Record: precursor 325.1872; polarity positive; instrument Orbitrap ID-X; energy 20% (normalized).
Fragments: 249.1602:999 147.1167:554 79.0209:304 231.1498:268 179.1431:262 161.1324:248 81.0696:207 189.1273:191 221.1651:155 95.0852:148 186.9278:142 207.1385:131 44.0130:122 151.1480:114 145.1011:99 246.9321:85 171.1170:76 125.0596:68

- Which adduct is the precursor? [M+H]+
- Candidate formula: C15H24N4O4
- SMILES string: NC(=O)c1noc(C(CCCC2CCCCC2)CC(=O)NO)n1
